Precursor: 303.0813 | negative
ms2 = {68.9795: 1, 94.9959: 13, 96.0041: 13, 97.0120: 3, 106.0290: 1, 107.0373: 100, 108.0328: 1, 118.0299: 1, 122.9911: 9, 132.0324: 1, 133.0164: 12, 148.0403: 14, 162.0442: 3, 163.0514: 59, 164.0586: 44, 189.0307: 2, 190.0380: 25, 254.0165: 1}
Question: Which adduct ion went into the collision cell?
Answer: [M-H]-
Question: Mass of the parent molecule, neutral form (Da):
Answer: 304.0882
Question: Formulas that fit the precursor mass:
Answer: C8H22ClN4O2PS (-1.3 ppm), C15H16N2O3S (+1.4 ppm), C14H18ClFO4 (+2.7 ppm); 60 CHNOPSFCl formulas within 10 ppm
Question: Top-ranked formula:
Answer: C15H16N2O3S
Question: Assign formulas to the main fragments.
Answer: 190.0380 C9H6N2O3-, 164.0586 C8H8N2O2-, 163.0514 C8H7N2O2-, 148.0403 C8H6NO2-, 94.9959 C5H3S-
Question: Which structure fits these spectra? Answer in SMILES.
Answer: CNC(=O)c1cc(OC)ccc1NC(=O)Cc1cccs1
Question: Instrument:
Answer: Bruker timsTOF Pro 2
Question: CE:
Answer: 60 eV
Question: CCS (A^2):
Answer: 173.3
